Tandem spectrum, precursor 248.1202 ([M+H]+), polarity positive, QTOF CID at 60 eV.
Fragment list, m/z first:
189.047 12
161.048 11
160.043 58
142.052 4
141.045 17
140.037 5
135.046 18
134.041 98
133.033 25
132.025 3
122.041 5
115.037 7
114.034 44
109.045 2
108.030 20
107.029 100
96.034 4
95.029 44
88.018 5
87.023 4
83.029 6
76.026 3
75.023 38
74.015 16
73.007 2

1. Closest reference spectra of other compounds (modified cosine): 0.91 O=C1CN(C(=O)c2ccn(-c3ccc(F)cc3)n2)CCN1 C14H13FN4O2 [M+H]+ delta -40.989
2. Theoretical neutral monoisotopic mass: 247.1121
3. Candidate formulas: C5H16ClF2N7 (+2.2 ppm), C13H14FN3O (+3.4 ppm), C13H17N3S (-5.6 ppm); 11 CHNOPSFCl formulas within 10 ppm
4. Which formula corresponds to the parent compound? C13H14FN3O
5. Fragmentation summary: 189.047 C10H6FN2O+, 160.043 C9H5FN2+, 141.045 C9H5N2+, 95.029 C6H4F+, 75.023 C6H3+
6. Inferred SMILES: c1(-n2ccc(C(=O)NC(C)C)n2)ccccc1F
